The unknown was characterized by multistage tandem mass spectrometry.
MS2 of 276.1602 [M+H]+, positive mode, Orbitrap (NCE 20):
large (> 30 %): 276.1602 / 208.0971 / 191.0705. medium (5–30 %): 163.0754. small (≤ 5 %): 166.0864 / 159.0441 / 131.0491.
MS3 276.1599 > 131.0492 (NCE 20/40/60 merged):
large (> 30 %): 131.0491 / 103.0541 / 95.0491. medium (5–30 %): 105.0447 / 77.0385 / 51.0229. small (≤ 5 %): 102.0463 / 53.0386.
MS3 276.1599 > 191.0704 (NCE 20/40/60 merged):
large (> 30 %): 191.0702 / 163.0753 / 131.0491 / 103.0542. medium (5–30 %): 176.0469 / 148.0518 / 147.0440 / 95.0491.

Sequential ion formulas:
C16H22NO3+ -(C7H15NO2)-> C9H7O+
C16H22NO3+ -(C5H11N)-> C11H11O3+
1. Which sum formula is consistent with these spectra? C16H21NO3
2. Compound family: Phenylpyrrolidines
3. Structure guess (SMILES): COc1ccc(C2CNC(=O)C2)cc1OC1CCCC1
4. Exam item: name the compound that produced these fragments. Rolipram
